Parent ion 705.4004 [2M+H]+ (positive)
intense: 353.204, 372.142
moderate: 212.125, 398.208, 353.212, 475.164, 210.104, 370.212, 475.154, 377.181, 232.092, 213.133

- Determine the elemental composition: C19H26F2N2O2
- Formula, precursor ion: C38H53F4N4O4+
- Structure, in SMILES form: O=C(NC1CCC(O)CC1)N1CCC(Cc2c(F)cccc2F)CC1
- Which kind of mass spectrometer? Bruker timsTOF Pro 2
- Energy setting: stepped 20/40/60 eV
- CCS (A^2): 264.3
